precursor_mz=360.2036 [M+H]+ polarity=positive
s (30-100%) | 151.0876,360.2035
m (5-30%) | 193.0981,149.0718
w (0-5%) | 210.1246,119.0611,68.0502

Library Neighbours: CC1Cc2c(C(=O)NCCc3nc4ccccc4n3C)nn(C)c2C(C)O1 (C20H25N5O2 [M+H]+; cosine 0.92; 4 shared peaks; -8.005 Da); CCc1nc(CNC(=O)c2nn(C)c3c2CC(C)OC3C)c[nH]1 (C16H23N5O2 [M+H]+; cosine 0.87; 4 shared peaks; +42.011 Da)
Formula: C18H25N5O3
Precursor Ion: C18H26N5O3+
Groups: amide; methoxy; pyrazole; pyrimidine
Smiles: COc1cc(C)nc(CCNC(=O)c2nn(C)c3c2CC(C)OC3C)n1
Instrument: Bruker timsTOF Pro 2
Collision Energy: stepped 20/40/60 eV
Ccs: 191.2
